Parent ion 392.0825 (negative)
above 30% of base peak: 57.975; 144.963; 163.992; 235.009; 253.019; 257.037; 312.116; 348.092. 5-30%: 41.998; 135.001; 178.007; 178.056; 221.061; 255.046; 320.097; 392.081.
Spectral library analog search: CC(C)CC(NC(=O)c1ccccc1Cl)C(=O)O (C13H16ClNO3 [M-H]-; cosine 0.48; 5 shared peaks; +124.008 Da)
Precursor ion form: [M-H]-
Molecular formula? C18H20ClN3O3S
What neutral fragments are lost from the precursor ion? CO2 (carbon dioxide) to 348.092
Output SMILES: CC(C)CC(NC(=O)c1nc(SCc2ccccc2)ncc1Cl)C(=O)O
Which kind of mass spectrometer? Orbitrap ID-X, MSn scans merged into one pseudo-MS2
Collision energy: stepped or merged NCE 15/20/40/60
